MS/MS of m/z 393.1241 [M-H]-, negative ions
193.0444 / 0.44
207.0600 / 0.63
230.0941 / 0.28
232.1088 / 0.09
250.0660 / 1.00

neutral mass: 394.1311
formula: C17H22N4O5S
precursor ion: C17H21N4O5S-
fragments: 250.0660 C11H12N3O2S-
smiles: CCOC(=O)CNC(=O)CSc1c(CC)cnc2c1c(=O)n(C)c(=O)n2C
instrument: Orbitrap ID-X
collision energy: NCE 60
